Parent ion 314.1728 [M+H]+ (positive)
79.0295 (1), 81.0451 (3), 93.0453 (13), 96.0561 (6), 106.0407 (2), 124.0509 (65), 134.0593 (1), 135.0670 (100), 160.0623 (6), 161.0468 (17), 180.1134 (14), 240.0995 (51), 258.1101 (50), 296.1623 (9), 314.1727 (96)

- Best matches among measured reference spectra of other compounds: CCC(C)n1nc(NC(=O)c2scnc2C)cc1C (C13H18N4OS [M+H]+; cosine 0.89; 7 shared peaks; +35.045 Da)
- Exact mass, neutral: 313.1651
- Identify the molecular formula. C15H19N7O
- Notes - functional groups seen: amide; pyrazole; pyrimidine
- 2D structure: CCC(C)n1nc(NC(=O)c2nc3nccc(C)n3n2)cc1C
- Can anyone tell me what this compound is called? N-[1-(butan-2-yl)-5-methyl-1H-pyrazol-3-yl]-7-methyl-[1,2,4]triazolo[1,5-a]pyrimidine-2-carboxamide
- Which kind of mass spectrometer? Bruker timsTOF Pro 2
- Which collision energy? 20/40/60 eV combined
- CCS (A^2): 178.6
